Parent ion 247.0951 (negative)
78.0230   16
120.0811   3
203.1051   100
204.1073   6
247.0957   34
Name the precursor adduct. [M-H]-
What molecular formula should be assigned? C10H12N6O2
Predicted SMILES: O=C(O)C1CCCN(c2ccc3nnnn3n2)C1
Name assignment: 1-{[1,2,3,4]tetrazolo[1,5-b]pyridazin-6-yl}piperidine-3-carboxylic acid
Instrument: Bruker timsTOF Pro 2
CE: stepped 20/40/60 eV
CCS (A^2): 156.0
